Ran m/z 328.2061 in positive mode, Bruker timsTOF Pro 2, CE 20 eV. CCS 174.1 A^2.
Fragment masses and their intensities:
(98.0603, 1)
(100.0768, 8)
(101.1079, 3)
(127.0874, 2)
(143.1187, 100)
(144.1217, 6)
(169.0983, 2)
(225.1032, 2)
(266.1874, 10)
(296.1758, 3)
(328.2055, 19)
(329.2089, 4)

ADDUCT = [M+H]+
FRAGMENTS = 266.1874 C14H24N3O2+, 143.1187 C7H15N2O+, 100.0768 C5H10NO+
FORMULA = C16H29N3O2S
SMILES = C1C(NC(=O)N2CCCN(C(C)=O)CC2)CCCC1SCC
